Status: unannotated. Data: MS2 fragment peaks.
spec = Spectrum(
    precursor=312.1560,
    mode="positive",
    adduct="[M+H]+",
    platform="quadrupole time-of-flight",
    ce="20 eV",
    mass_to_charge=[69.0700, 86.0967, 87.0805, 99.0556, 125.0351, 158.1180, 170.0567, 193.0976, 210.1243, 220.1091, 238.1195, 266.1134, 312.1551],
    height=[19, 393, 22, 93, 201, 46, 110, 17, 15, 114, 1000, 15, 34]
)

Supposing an [M+H]+ ion, M works out to 312.1560 - 1.0073 = 311.1487 Da.
10 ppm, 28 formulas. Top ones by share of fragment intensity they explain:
C14H21N3O5 +1.9 ppm, 100%
C15H17N7O -2.4 ppm, 95%
C12H26NO6P -3.4 ppm, 95%
C13H26ClNO5 -3.9 ppm, 95%
C12H18FN7O2 -6.0 ppm, 99%
Best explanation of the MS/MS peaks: C14H21N3O5 (+1.9 ppm, RDBE 6).
Main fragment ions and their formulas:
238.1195 C11H16N3O3+, loss of C3H6O2
220.1091 C11H14N3O2+, loss of C3H8O3
170.0567 C6H8N3O3+, loss of C8H14O2
158.1180 C8H16NO2+, loss of C6H6N2O3
125.0351 C5H5N2O2+, loss of C9H17NO3
99.0556 C4H7N2O+, loss of C10H15NO4
86.0967 C5H12N+, loss of C9H10N2O5
Matched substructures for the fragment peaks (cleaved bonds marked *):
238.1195 *C(C)(NC(=O)C(=O)Nc1cc(C)on1)C(C)C
170.0567 *NC(=O)C(=O)Nc1cc(C)on1
158.1180 *NC(C)(C(=O)OCC)C(C)C
125.0351 *C(=O)Nc1cc(C)on1
So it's CCOC(=O)C(C)(NC(=O)C(=O)Nc1cc(C)on1)C(C)C, which fits C14H21N3O5.
No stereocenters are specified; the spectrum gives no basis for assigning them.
